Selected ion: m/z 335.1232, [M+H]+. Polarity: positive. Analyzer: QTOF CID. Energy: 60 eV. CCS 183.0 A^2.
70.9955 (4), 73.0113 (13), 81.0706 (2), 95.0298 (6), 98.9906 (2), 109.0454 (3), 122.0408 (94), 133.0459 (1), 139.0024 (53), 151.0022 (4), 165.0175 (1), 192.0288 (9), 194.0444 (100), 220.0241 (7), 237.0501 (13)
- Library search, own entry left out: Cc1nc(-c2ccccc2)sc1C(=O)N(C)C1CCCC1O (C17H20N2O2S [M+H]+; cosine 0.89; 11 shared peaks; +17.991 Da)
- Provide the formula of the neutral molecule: C17H19FN2O2S
- Any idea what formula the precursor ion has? C17H20FN2O2S+
- Which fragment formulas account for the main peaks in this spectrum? 237.0501 C11H10FN2OS+; 220.0241 C11H7FNOS+; 194.0444 C10H9FNS+; 192.0288 C10H7FNS+; 95.0298 C6H4F+
- Deduced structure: Cc1nc(-c2ccc(F)cc2)sc1C(=O)NC1(CO)CCCC1
